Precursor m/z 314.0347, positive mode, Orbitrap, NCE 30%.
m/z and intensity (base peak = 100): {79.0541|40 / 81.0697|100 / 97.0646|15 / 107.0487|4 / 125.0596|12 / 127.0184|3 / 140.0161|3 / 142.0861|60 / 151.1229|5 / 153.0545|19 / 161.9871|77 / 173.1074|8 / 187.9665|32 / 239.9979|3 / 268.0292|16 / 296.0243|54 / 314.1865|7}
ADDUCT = [M+H]+
FORMULA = C14H13Cl2NO3
